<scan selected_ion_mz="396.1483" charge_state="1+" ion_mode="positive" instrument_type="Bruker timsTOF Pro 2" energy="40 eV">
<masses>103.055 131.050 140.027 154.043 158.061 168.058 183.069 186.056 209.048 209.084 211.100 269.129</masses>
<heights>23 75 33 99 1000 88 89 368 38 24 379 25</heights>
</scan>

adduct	[M+H]+
neutral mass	395.1401
precursor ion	C22H23ClN3O2+
fragments	211.100 C11H16ClN2+, 209.048 C10H10ClN2O+, 186.056 C11H8NO2+, 183.069 C9H12ClN2+, 168.058 C9H11ClN+, 158.061 C10H8NO+, 154.043 C8H9ClN+, 140.027 C7H7ClN+
formula	C22H22ClN3O2
rdbe	13
groups	amide, aniline nitrogen, benzene ring, pyridine, aryl chloride
smiles	O=C(Cc1cc2ccccc2c(=O)[nH]1)N1CCCN(c2ccccc2Cl)CC1
